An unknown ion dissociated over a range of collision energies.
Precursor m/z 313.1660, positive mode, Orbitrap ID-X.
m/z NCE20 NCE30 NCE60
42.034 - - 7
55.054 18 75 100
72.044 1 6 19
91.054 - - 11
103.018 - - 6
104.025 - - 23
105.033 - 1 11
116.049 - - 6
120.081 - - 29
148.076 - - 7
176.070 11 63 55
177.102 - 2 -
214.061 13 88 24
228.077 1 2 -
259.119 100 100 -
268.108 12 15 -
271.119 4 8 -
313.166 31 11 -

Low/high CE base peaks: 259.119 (C13H15N4O2+) / 55.054 (C4H7+).
Determine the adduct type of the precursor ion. [M+H]+. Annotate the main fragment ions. 268.108 C15H14N3O2+; 259.119 C13H15N4O2+; 214.061 C11H8N3O2+; 176.070 C10H10NO2+; 120.081 C8H10N+; 105.033 C7H5O+; 104.025 C7H4O+; 91.054 C7H7+. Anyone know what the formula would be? C17H20N4O2. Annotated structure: CN(C)C(=O)c1ccc(C(=O)Nc2cnn(CC3CC3)c2)cc1.
